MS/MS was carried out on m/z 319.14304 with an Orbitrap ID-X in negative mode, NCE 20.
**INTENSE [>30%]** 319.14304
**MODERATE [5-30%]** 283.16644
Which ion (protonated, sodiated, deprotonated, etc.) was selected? [M+Cl]-. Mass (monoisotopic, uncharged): 284.1736. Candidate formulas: C14H24N2O4 (+0.1 ppm), C12H26F2N2OS (+0.9 ppm), C9H25ClN6O2 (+3.1 ppm), C8H25N6O3P (+3.7 ppm), C15H20N6 (-4.6 ppm); 7 CHNOPSFCl formulas within 5 ppm. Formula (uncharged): C14H24N2O4. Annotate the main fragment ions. 283.16644 C14H23N2O4-. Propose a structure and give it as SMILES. CC(O)(CO)CNC(=O)C1CCCN(C(=O)C2CC2)C1.
